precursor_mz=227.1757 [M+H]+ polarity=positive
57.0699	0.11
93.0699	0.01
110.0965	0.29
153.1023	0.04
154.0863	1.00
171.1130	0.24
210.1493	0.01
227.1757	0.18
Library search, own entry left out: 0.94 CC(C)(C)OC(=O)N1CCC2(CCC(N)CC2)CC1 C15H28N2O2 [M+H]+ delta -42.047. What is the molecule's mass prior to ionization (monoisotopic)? 226.1681. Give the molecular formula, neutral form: C12H22N2O2. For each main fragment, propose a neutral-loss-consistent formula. 171.1130 C8H15N2O2+, 154.0863 C8H12NO2+, 153.1023 C8H13N2O+, 110.0965 C7H12N+, 57.0699 C4H9+. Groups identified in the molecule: primary amine, carbamate, pyrrolidine. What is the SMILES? CC(C)(C)OC(=O)N1CC2CC(N)CC2C1. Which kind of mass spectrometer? Orbitrap ID-X. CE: NCE 20%.
